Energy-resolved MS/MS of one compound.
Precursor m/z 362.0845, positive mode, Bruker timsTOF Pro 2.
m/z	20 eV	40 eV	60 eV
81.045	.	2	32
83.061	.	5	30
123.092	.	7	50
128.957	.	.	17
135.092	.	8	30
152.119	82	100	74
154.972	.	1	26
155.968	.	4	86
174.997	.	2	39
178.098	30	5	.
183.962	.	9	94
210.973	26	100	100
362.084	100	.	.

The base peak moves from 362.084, C16H17ClN5OS+, at the lowest energy to 210.973, C8H4ClN2OS+, at the highest.
adduct	[M+H]+
fragments	210.973 C8H4ClN2OS+, 174.997 C8H3N2OS+, 152.119 C8H14N3+, 135.092 C8H11N2+, 123.092 C7H11N2+, 83.061 C4H7N2+, 81.045 C4H5N2+
formula	C16H16ClN5OS
smiles	O=C(c1c[nH]nc1-c1ccc(Cl)s1)N1CCCC(c2ccn[nH]2)C1
name	1-[3-(5-chlorothiophen-2-yl)-1H-pyrazole-4-carbonyl]-3-(1H-pyrazol-5-yl)piperidine
